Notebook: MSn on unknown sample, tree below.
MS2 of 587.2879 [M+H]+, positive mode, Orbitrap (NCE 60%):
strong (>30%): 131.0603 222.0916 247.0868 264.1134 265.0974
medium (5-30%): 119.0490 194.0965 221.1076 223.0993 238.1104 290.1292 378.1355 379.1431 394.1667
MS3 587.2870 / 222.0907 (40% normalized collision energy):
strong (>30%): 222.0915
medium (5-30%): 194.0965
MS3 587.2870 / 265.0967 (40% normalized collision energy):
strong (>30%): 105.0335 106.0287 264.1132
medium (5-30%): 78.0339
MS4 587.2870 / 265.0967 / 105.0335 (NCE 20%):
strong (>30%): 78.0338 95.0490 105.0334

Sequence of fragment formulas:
C34H35N8O2+, minus C19H23N7O gives C15H12NO+
C34H35N8O2+, minus C18H22N6 gives C16H13N2O2+, minus C9H8N2O gives C7H5O+
Q: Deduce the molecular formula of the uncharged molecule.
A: C34H34N8O2
Q: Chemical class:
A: Anilides
Q: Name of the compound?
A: PDGFRalpha kinase inhibitor 1
Q: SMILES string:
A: N(C(=O)c1ccc(CN(CCN(C)C)C(=O)c2cccnc2)cc1)c1ccc(C)c(Nc2nccc(-c3cccnc3)n2)c1
